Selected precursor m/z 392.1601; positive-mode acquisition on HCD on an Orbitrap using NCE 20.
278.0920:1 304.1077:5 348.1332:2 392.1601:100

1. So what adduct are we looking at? [M+H]+
2. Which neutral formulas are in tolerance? C22H21N3O4 (-1.0 ppm), C16H30N3O2PS2 (+2.9 ppm), C15H18FN9O3 (+3.0 ppm); 54 CHNOPSFCl formulas within 5 ppm
3. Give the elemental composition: C22H21N3O4
4. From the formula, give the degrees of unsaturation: 14
5. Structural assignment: C#Cc1cccc(Nc2ncnc3cc4c(cc23)OCCOCCOCCO4)c1
6. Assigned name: Icotinib
